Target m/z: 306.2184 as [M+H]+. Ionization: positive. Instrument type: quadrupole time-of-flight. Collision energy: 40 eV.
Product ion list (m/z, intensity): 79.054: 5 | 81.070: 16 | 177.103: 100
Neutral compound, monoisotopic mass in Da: 305.2103. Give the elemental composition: C17H27N3O2. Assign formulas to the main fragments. 177.103 C10H13N2O+; 81.070 C6H9+; 79.054 C6H7+. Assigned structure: C1CCCC(c2cc(C(=O)NC3CCC(OC)CC3)[nH]n2)C1.
